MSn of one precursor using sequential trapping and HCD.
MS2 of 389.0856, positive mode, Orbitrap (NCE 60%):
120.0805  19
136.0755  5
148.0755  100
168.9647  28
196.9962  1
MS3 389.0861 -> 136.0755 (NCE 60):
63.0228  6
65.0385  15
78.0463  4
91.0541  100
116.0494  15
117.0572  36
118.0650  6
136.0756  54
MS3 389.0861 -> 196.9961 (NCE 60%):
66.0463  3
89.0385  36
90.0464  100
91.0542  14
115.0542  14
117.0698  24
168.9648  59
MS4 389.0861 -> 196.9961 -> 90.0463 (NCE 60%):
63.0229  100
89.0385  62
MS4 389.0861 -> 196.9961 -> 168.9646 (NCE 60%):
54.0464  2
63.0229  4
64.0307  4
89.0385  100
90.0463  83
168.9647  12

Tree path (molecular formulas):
C19H22BrN2O2+ -(C11H12BrNO)-> C8H10NO+
C19H22BrN2O2+ -(C10H12N2O2)-> C9H10Br+ -(C2H4)-> C7H6Br+
ADDUCT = [M+H]+
FORMULA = C19H21BrN2O2
SMILES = CC(C)(C(=O)NCc1cc2c([nH]c1=O)CCC2)c1ccccc1Br
